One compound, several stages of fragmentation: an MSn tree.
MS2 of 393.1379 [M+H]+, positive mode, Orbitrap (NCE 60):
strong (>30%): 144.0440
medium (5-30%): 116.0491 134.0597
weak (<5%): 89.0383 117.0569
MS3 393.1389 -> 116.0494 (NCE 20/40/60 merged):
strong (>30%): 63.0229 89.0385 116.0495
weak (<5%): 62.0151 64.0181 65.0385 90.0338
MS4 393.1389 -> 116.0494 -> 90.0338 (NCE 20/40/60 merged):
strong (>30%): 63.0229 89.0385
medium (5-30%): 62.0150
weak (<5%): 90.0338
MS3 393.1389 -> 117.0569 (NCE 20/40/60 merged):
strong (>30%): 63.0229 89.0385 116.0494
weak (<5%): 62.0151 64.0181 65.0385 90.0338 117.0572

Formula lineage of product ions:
C21H21N4O2S+ -(C13H15N3O2S)-> C8H6N+ -(C2H2)-> C6H4N+
C21H21N4O2S+ -(C13H14N3O2S)-> C8H7N+
What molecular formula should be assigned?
C21H20N4O2S
Proposed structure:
C(=O)(c1cc2ccccn2c1)N1CCCC(Cc2nc(-c3ccsc3)no2)C1
